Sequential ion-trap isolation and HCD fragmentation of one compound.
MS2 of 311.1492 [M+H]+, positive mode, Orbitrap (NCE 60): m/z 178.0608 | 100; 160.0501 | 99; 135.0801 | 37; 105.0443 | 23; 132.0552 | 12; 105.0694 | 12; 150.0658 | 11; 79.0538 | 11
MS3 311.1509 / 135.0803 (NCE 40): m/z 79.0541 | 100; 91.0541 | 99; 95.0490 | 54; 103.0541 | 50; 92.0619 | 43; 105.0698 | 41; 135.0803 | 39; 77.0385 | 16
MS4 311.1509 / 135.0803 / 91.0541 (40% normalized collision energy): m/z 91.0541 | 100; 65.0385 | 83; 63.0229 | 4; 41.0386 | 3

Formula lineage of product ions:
C17H19N4O2+, minus C8H8N4O gives C9H11O+, minus C2H4O gives C7H7+
Formula	C17H18N4O2
Smiles	COc1cc(C)cc(CNC(=O)c2cnn3ccc(C)nc23)c1
